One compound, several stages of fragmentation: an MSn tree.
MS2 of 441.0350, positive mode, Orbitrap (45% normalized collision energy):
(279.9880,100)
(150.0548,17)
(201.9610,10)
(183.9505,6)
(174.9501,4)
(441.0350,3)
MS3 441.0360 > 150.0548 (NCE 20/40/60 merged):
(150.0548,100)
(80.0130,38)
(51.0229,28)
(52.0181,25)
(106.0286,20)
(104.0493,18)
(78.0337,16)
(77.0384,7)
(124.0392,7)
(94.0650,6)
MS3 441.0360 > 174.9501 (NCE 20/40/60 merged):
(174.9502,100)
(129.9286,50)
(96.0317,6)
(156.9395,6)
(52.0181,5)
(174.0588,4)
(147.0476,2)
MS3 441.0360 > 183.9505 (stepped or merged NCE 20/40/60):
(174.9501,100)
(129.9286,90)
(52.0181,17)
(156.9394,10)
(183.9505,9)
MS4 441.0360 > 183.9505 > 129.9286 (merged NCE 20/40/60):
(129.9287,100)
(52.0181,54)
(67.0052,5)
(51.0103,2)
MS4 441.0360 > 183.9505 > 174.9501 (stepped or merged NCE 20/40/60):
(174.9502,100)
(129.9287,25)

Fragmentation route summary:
C20H15BrFN4O2+ -(C12H7BrFN3)-> C8H8NO2+
{"adduct": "[M+H]+", "formula": "C20H14BrFN4O2", "smiles": "Fc1ccc(-c2nc3cnc(Br)cn3c2Nc2ccc3c(c2)OCCO3)cc1", "name": "6-bromo-N-(2,3-dihydro-1,4-benzodioxin-6-yl)-2-(4-fluorophenyl)imidazo[1,2-a]pyrazin-3-amine"}
